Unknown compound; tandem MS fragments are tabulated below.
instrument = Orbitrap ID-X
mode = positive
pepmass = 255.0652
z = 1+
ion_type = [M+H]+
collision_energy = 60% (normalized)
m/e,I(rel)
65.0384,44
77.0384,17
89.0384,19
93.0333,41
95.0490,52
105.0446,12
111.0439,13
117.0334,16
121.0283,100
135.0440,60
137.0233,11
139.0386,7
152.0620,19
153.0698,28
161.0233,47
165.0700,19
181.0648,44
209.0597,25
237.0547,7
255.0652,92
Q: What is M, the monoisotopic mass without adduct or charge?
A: 254.0579
Q: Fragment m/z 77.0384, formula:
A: C6H5+
Q: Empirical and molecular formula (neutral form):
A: C15H10O4
Q: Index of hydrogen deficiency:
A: 11
Q: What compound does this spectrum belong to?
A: 3',4'-Dihydroxyflavone
Q: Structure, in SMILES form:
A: O=c1cc(-c2ccc(O)c(O)c2)oc2ccccc12
